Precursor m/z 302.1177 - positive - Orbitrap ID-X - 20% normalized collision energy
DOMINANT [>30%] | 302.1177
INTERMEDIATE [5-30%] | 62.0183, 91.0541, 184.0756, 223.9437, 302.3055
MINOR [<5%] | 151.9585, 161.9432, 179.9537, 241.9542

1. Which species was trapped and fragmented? [M+H]+
2. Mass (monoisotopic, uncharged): 301.1103
3. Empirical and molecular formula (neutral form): C20H15NO2
4. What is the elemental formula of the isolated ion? C20H16NO2+
5. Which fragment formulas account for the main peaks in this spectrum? 184.0756 C12H10NO+; 91.0541 C7H7+
6. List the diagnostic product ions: 91.0541 = benzyl/tropylium
7. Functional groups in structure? amide, benzene ring, furan
8. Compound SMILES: O=C(Cc1ccccc1)Nc1ccc2c(c1)oc1ccccc12
